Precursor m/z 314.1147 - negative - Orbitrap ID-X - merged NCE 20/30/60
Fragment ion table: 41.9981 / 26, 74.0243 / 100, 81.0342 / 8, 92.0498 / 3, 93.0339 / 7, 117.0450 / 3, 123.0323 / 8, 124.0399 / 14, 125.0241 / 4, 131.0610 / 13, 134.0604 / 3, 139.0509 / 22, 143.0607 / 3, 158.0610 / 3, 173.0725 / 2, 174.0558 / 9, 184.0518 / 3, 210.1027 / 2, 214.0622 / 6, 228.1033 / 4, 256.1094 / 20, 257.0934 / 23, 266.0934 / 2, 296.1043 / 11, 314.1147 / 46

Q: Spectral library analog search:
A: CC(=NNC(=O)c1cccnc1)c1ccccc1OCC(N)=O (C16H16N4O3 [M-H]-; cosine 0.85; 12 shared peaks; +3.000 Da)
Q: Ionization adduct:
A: [M-H]-
Q: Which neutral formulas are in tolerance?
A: C16H17N3O4 (+0.2 ppm), C8H19ClFN7O3 (-0.7 ppm), C9H17N9O2S (-2.0 ppm); 22 CHNOPSFCl formulas within 5 ppm
Q: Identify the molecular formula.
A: C16H17N3O4
Q: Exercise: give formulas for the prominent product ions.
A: 296.1043 C16H14N3O3-, 257.0934 C14H13N2O3-, 256.1094 C14H14N3O2-, 174.0558 C10H8NO2-, 131.0610 C8H7N2-, 124.0399 C6H6NO2-, 74.0243 C2H4NO2-, 41.9981 CNO-
Q: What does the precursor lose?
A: H2O (water) to 296.1043
Q: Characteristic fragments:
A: 41.9981 = cyanate
Q: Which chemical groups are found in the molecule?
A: amide; benzene ring; furan
Q: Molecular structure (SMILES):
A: C(N)(=O)COc1ccccc1C(C)=NNC(=O)c1ccoc1C
